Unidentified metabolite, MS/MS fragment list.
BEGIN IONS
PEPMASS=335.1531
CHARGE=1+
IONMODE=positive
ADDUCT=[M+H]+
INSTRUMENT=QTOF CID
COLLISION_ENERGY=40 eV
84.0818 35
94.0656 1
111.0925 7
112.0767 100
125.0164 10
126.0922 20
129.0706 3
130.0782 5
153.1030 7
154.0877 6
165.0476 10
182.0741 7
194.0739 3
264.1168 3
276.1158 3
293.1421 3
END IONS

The [M+H]+ assignment implies a neutral mass of 335.1531 - 1.0073 = 334.1458 Da.
formula_candidates=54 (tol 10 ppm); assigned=C18H23ClN2O2; error=+3.0 ppm; rdbe=8
Main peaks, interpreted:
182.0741 C10H13ClN+, loss of C8H11NO2
165.0476 C10H10Cl+, loss of C8H14N2O2
126.0922 C7H12NO+, loss of C11H12ClNO
125.0164 C7H6Cl+, loss of C11H18N2O2; chlorobenzyl
112.0767 C6H10NO+, loss of C12H14ClNO
111.0925 C6H11N2+, loss of C12H13ClO2
84.0818 C5H10N+, loss of C13H14ClNO2; tetrahydropyridinium (piperidine type)
Give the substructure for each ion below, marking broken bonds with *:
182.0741 *N1CC(Cc2ccccc2Cl)C1
165.0476 *CC(C*)Cc1ccccc1Cl
126.0922 *C1CCCN(C(C)=O)C1
125.0164 *Cc1ccccc1Cl
The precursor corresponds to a C18H23ClN2O2 species with structure CC(=O)N1CCCC(C(=O)N2CC(Cc3ccccc3Cl)C2)C1.
